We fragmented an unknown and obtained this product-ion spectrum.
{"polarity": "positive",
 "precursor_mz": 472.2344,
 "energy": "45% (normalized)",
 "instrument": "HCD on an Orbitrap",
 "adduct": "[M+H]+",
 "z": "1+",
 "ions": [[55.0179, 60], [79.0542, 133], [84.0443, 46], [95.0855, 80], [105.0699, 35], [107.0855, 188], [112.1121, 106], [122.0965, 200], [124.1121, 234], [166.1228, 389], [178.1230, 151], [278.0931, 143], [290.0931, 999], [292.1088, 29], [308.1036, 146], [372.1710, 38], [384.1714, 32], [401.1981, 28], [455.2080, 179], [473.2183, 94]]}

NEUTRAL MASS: 471.2270
NEUTRAL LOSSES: H3N (ammonia) to 455.2080
FORMULA: C27H29N5O3
RDBE: 16
GROUPS: amide, benzene ring, piperidine, pyrazole
SMILES: C=CC(=O)N1CCC(C2CCNc3c(C(N)=O)c(-c4ccc(Oc5ccccc5)cc4)nn32)CC1
NAME: Zanubrutinib
